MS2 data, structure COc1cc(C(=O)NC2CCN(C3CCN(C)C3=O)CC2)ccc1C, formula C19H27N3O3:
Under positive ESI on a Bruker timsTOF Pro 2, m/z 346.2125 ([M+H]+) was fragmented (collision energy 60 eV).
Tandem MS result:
strong (>30%): 91.055 [C7H7+] 121.066 [C8H9O+] 149.061 [C9H9O2+]
medium (5-30%): 77.039 [C6H5+] 98.061 [C5H8NO+] 99.092 [C5H11N2+] 105.034 [C7H5O+] 106.042 110.097 [C7H12N+] 127.087 [C6H11N2O+]
weak (<5%): 82.065 [C5H8N+] 93.071 [C7H9+]
